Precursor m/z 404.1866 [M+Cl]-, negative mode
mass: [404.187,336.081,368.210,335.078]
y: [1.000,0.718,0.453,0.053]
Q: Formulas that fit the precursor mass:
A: C17H28FN5O3 (-1.1 ppm), C12H29ClFN9O (+1.2 ppm), C20H27N5O2 (+2.0 ppm), C20H35NOS2 (+3.2 ppm), C15H28ClN9 (+4.3 ppm); 17 CHNOPSFCl formulas within 5 ppm
Q: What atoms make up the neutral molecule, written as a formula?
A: C20H27N5O2
Q: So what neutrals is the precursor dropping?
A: ClH (hydrogen chloride) to 368.210
Q: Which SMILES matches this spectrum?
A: CC(CC(=O)NCc1cccnc1-n1ccnc1)NC(=O)C1CCCCC1
Q: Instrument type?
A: Orbitrap ID-X
Q: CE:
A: 15% (normalized)
